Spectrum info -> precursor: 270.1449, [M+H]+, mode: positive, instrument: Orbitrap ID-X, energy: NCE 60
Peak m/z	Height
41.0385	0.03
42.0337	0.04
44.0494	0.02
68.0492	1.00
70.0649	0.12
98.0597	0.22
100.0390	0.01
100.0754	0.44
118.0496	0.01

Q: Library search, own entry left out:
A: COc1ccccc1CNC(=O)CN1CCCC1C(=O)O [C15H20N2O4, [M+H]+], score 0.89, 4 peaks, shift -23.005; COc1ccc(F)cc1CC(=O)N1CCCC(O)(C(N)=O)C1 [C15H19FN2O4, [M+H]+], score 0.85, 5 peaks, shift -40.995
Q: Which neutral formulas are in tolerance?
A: C12H19N3O4 (+0.3 ppm), C12H25ClFNS (-1.5 ppm), C7H20ClN7O2 (+3.4 ppm), C9H20FN3O5 (-4.0 ppm), C13H15N7 (-4.7 ppm); 6 CHNOPSFCl formulas within 5 ppm
Q: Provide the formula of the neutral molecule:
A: C12H19N3O4
Q: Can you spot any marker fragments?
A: 70.0649 = pyrrolinium (proline/pyrrolidine immonium)
Q: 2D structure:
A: COC1CC(C(N)=O)N(C(=O)C2CC(=O)N(C)C2)C1
